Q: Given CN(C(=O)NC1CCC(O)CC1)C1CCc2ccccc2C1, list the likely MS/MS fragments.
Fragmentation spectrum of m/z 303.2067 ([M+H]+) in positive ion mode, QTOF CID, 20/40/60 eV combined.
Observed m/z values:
Dominant: 91.055 [C7H7+]; 131.086 [C10H11+]; 162.128 [C11H16N+]; 303.207 [C18H27N2O2+]
Intermediate: 116.063 [C9H8+]; 129.071 [C10H9+]
Minor: 81.071 [C6H9+]; 115.055 [C9H7+]; 173.129 [C8H17N2O2+]
